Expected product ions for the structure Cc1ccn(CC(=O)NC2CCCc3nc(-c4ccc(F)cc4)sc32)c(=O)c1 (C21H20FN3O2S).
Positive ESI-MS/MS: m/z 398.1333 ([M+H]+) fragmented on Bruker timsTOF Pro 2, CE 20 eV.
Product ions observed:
#mass/charge  norm. int.
150.055  0.11
232.060  1.00
234.057  0.06
398.132  0.02
